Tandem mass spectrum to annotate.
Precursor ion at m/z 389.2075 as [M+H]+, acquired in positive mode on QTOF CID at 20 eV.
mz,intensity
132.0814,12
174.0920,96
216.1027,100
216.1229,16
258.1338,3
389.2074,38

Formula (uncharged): C21H28N2O5. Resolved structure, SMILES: COC(C(=O)O)C1CCN(C(=O)CC2c3ccccc3CCN2C(C)=O)CC1.
